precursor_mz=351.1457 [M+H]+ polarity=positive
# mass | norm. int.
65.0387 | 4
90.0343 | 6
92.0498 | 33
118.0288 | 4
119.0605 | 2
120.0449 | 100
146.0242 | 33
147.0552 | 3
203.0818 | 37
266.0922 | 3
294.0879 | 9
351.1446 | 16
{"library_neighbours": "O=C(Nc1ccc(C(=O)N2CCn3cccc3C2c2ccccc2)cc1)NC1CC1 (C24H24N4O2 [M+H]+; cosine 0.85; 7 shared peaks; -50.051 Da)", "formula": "C19H18N4O3", "fragments": "294.0879 C16H12N3O3+; 203.0818 C11H11N2O2+; 146.0242 C8H4NO2+; 120.0449 C7H6NO+; 92.0498 C6H6N+", "name": "3-cyclopropyl-1-[4-(3-oxo-1,2,3,4-tetrahydroquinoxaline-1-carbonyl)phenyl]urea", "smiles": "O=C1CN(C(=O)c2ccc(NC(=O)NC3CC3)cc2)c2ccccc2N1", "instrument": "Bruker timsTOF Pro 2", "collision_energy": "stepped 20/40/60 eV", "ccs": "189.0"}
